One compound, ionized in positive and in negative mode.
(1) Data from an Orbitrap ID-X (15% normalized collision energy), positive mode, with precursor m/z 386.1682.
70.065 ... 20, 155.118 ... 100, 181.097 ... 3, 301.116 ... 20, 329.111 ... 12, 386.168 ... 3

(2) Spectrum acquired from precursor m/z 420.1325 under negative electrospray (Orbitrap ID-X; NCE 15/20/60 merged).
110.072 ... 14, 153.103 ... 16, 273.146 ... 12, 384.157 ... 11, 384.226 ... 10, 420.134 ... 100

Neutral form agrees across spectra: 385.1609 from 386.1682 as [M+H]+, 385.1631 from 420.1325 as [M+Cl]-.
formula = C18H22F3N3O3
fragments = from the [M+H]+ precursor, 329.111 C15H16F3N2O3+, 301.116 C14H16F3N2O2+, 155.118 C8H15N2O+, 70.065 C4H8N+
smiles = O=C(NC1CC1)C1CCCN1C(=O)NCCc1ccc(OC(F)(F)F)cc1
